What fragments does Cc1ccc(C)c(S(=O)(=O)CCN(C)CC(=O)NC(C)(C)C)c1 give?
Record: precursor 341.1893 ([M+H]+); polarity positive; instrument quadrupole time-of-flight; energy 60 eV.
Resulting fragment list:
125.042; 3.0 (C7H9S+) | 119.086; 8.6 | 105.071; 100.0 (C8H9+) | 103.055; 16.3 (C8H7+) | 91.055; 6.9 (C7H7+) | 86.060; 4.8 (C4H8NO+) | 79.054; 22.5 | 77.039; 15.6 (C6H5+) | 70.065; 41.0 (C4H8N+)
CCS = 187.3
